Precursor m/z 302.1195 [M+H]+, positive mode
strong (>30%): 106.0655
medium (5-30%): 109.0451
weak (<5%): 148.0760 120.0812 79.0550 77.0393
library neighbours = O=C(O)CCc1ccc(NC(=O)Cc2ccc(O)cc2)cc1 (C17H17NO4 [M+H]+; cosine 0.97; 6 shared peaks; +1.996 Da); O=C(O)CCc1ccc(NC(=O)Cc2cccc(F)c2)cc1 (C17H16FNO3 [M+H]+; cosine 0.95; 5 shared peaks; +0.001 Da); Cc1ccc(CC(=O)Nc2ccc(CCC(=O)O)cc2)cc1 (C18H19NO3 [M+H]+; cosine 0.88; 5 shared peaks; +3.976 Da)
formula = C17H16FNO3
precursor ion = C17H17FNO3+
diagnostic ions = 109.0451 = fluorobenzyl
smiles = O=C(O)CCc1ccc(NC(=O)Cc2ccc(F)cc2)cc1
instrument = Bruker timsTOF Pro 2
collision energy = 40 eV
ccs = 174.0
